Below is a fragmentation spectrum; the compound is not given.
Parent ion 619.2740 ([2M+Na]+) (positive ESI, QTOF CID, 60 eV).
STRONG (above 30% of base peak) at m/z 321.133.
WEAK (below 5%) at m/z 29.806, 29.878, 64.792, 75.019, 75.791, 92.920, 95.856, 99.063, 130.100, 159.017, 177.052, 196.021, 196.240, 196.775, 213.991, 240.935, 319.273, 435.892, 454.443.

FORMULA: C16H18N4O2
SMILES: CCOC(=O)c1cnc(N2CCC(c3ccncc3)C2)cn1
